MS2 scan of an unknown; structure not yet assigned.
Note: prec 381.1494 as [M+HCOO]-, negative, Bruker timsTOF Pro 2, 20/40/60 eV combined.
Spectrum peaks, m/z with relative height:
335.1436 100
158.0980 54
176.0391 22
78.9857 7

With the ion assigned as [M+HCOO]-, the free molecule has mass 381.1494 - 44.9982 = 336.1512.
49 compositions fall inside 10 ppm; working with C17H24N2O3S (+1.3 ppm; RDBE 7).
The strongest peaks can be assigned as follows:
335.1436 C17H23N2O3S-, loss of formic acid from the adduct (CH2O2)
176.0391 C6H10NO3S-, loss of C12H15NO2
158.0980 C11H12N-, loss of C7H13NO5S
78.9857 CH3O2S-, loss of C17H22N2O3
Observed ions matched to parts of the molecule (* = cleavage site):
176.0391 *C(=O)NC(C)CCS(C)(=O)=O
158.0980 *N1CCC=C(c2ccccc2)C1
78.9857 *S(C)(=O)=O
With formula C17H24N2O3S, the structure that explains the spectrum is CC(CCS(C)(=O)=O)NC(=O)N1CCC=C(c2ccccc2)C1.
